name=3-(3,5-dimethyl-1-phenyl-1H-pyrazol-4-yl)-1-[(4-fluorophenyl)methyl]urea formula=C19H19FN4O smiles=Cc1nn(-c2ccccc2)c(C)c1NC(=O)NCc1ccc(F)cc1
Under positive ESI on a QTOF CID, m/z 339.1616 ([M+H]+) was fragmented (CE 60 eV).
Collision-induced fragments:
77.0387 70
109.0449 32
118.0654 100
121.0399 15
123.0921 90
130.0653 21
144.0807 17
171.0896 24
CCS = 186.6
